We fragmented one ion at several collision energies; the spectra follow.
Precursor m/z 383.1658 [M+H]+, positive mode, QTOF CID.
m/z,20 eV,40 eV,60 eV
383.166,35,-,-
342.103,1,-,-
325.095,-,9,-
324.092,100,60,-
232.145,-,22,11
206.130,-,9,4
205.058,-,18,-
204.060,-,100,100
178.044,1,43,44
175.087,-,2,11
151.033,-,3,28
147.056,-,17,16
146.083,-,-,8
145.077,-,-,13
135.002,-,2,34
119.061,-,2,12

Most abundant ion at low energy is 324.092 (C16H14N5OS+); at high energy it is 204.060 (C10H10N3S+).
Question: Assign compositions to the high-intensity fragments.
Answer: 324.092 C16H14N5OS+, 232.145 C13H18N3O+, 204.060 C10H10N3S+, 178.044 C8H8N3S+, 175.087 C10H11N2O+, 147.056 C8H7N2O+, 145.077 C9H9N2+, 135.002 C6H3N2S+
Question: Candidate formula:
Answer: C19H22N6OS
Question: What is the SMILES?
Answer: CCCNC(=O)c1ccc(N2CCN(c3ncnc4sccc34)CC2)nc1
